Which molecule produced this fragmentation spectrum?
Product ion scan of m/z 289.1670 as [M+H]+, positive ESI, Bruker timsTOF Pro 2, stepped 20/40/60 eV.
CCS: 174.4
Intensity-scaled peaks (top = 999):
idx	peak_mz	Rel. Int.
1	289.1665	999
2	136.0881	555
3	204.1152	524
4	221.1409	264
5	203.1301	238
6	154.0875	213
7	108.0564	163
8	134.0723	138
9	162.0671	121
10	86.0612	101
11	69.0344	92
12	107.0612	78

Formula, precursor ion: C15H21N4O2+. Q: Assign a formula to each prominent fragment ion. 221.1409 C11H17N4O+, 204.1152 C11H14N3O+, 203.1301 C11H15N4+, 154.0875 C8H12NO2+, 136.0881 C7H10N3+. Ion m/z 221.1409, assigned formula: C11H17N4O+. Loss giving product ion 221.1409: C4H4O. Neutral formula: C15H20N4O2. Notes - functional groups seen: amide, pyrimidine. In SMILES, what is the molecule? O=C(CCCNC(=O)C1CC1)Nc1cnc(C2CC2)nc1.
